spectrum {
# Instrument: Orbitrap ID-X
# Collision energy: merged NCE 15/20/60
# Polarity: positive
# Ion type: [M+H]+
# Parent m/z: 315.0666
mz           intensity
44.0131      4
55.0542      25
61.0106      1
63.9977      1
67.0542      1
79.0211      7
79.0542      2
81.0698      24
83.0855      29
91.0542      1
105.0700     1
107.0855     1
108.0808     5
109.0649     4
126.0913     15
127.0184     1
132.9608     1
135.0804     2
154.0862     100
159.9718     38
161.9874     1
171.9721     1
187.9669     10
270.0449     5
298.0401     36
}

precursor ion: C14H17Cl2N2O2+
fragments: 298.0401 C14H14Cl2NO2+, 159.9718 C6H4Cl2N+, 154.0862 C8H12NO2+
neutral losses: H3N (ammonia) to 298.0401
formula: C14H16Cl2N2O2
rdbe: 7
name: Lu AF21934
smiles: NC(=O)C1CCCCC1C(=O)Nc1ccc(Cl)c(Cl)c1
